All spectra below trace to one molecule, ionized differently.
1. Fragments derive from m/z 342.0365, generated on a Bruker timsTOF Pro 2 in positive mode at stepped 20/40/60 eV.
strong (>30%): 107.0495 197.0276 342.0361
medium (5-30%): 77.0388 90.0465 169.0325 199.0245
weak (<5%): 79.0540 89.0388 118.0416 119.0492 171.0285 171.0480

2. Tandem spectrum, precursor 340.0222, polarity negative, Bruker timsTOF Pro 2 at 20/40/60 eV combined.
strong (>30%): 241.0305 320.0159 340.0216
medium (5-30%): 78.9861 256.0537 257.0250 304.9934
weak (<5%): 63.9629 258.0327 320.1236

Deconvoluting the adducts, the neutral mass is 341.0292 from 342.0365 as [M+H]+; 341.0295 from 340.0222 as [M-H]-.
Which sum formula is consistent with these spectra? C15H13ClFNO3S. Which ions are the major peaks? from the [M+H]+ precursor, 197.0276 C9H9O3S+, 90.0465 C7H6+, 89.0388 C7H5+, 77.0388 C6H5+. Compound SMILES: Fc1c(Cl)cccc1NC(=O)c1cc(S(C)(=O)=O)ccc1C.
